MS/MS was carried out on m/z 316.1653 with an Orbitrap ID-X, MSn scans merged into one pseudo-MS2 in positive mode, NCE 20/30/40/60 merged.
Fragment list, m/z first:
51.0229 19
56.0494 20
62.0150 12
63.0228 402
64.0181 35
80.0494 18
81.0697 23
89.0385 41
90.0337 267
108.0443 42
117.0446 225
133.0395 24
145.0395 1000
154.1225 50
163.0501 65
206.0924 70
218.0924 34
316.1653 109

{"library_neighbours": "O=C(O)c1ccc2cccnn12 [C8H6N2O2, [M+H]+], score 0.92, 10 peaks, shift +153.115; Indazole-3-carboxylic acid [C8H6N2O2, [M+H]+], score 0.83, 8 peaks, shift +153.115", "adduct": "[M+H]+", "candidate_formulas": "C17H21N3O3 (-0.9 ppm), C12H22ClN7O (+1.9 ppm), C11H22N7O2P (+2.4 ppm), C12H21F4N3O2 (+3.3 ppm); 17 CHNOPSFCl formulas within 5 ppm", "formula": "C17H21N3O3", "precursor_ion": "C17H22N3O3+", "smiles": "O=C(c1ccc2cccnn12)N1CCOC2(CCOCC2)CC1"}
